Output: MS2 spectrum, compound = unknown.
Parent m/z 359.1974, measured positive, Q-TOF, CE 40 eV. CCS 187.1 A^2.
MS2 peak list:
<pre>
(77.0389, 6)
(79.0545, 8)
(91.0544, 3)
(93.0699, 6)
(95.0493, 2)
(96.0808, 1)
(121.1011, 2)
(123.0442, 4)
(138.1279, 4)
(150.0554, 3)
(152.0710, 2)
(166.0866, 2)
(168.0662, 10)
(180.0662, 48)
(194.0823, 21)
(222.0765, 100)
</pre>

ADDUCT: [M+H]+
FORMULA: C20H26N2O4
SMILES: O=C1C2C3CCC(O3)C2C(=O)N1CCC(=O)N1CC(C2CC2)C1C1CC1
NAME: 4-[3-(2,3-dicyclopropylazetidin-1-yl)-3-oxopropyl]-10-oxa-4-azatricyclo[5.2.1.0,2,6]decane-3,5-dione
